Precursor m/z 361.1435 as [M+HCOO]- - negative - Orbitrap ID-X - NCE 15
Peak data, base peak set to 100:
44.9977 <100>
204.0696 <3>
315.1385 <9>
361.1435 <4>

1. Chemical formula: C14H24N2O4S
2. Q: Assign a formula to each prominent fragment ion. 315.1385 C14H23N2O4S-
